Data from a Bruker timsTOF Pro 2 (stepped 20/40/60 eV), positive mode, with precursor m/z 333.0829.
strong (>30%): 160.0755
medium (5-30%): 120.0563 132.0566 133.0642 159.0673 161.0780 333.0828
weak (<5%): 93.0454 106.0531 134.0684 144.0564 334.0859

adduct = [M+H]+
formula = C15H13FN4O2S
groups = sulfonamide; benzene ring; pyridine; pyrazole; aryl fluoride
smiles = Cc1ccc(F)c(S(=O)(=O)Nc2cccnc2-n2cccn2)c1
